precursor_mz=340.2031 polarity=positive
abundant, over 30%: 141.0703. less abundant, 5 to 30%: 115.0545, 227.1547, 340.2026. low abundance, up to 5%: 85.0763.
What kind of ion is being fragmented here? [M+H]+
Which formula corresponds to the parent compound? C20H25N3O2
Molecular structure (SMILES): C(C)(=O)NC(C)C(=O)N1CCN(Cc2cccc3ccccc23)CC1
MS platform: Bruker timsTOF Pro 2
CE: 20/40/60 eV combined
Collision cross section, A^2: 178.5
